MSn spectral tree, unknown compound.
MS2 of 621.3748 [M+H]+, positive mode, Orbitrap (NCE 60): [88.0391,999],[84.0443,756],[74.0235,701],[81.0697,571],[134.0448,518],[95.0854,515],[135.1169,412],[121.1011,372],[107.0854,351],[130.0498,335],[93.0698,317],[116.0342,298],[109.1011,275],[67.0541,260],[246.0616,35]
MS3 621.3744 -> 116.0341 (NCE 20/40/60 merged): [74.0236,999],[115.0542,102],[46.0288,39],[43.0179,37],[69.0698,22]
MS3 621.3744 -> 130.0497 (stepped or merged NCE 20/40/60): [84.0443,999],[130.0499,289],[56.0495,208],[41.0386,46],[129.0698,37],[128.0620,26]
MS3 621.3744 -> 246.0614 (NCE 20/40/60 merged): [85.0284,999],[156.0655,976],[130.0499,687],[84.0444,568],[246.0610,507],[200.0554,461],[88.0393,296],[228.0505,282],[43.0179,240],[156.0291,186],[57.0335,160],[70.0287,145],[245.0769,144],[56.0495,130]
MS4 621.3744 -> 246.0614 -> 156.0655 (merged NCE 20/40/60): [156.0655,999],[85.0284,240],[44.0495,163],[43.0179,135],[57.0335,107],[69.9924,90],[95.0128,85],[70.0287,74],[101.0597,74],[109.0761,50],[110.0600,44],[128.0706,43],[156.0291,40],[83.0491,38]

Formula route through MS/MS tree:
C33H53N2O9+ -(C29H47NO6)-> C4H6NO3+
C33H53N2O9+ -(C28H45NO6)-> C5H8NO3+
C33H53N2O9+ -(C24H41NO2)-> C9H12NO7+ -(C2H2O4)-> C7H10NO3+
{"formula": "C33H52N2O9", "smiles": "CC(CCC(=O)O)C1CCC2C3CCC4CC(OC(=O)C(CC(=O)O)NC(=O)CCC(N)C(=O)O)CCC4(C)C3CCC12C", "name": "GSTO-IN-2"}
